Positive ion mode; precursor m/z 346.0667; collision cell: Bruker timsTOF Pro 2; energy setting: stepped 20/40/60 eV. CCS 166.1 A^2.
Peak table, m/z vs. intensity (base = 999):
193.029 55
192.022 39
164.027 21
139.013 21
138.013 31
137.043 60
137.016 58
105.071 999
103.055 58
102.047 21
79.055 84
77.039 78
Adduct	[M+H]+
Neutral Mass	345.0590
Precursor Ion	C18H17ClNO2S+
Fragments	192.022 C10H7ClNO+; 137.043 C8H9S+; 105.071 C8H9+; 103.055 C8H7+; 79.055 C6H7+; 77.039 C6H5+
Diagnostic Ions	77.039 = phenyl
Formula	C18H16ClNO2S
Rdbe	11
Groups	benzene ring, aryl chloride
Smiles	Cc1ccc(CS(=O)Cc2coc(-c3ccccc3Cl)n2)cc1
